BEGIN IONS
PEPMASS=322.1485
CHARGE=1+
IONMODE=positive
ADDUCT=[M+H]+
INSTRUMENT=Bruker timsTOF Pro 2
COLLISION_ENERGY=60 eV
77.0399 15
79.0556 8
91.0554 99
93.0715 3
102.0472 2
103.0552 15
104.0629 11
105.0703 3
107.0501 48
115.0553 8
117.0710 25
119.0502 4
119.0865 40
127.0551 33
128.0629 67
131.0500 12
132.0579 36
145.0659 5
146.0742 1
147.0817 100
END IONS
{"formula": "C17H23NO3S", "fragments": "147.0817 C10H11O+, 128.0629 C10H8+, 119.0865 C9H11+, 107.0501 C7H7O+, 91.0554 C7H7+", "smiles": "O=S1(=O)CCC(N(CCc2ccc3c(c2)CCO3)C2CC2)C1"}
